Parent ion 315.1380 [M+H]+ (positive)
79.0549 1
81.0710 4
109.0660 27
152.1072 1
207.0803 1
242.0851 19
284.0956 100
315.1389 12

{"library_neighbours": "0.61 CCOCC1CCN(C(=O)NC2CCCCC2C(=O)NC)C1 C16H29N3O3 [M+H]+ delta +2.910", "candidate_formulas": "C11H23FN2O5S (-1.4 ppm), C14H22N2O4S (+2.2 ppm), C17H19ClN4 (+2.9 ppm), C7H17ClF2N10 (+4.1 ppm), C13H25F2O2PS (+8.4 ppm); 47 CHNOPSFCl formulas within 10 ppm", "formula": "C14H22N2O4S", "rdbe": "5", "smiles": "C(C)(C)(C)C#CC(=O)N1CCS(=O)(=O)CC1CC(=O)NC", "instrument": "Bruker timsTOF Pro 2", "collision_energy": "20 eV", "ccs": "181.1"}
